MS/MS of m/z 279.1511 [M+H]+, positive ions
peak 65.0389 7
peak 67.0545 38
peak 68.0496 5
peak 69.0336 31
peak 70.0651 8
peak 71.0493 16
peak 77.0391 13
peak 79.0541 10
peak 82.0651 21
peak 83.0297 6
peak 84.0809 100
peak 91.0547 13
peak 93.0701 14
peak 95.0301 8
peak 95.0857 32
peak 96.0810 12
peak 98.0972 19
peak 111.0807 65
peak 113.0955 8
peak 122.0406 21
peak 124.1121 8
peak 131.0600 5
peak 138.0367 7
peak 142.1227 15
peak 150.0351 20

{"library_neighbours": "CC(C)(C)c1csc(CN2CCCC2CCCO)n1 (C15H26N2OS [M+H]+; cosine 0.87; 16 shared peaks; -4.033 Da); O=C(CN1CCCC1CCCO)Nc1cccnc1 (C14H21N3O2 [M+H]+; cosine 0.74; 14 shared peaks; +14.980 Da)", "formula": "C15H19FN2O2", "name": "3-{1-[(6-fluoro-1,3-benzoxazol-2-yl)methyl]pyrrolidin-2-yl}propan-1-ol", "smiles": "Fc1ccc2nc(CN3CCCC3CCCO)oc2c1", "instrument": "Bruker timsTOF Pro 2", "collision_energy": "60 eV", "ccs": "163.2"}
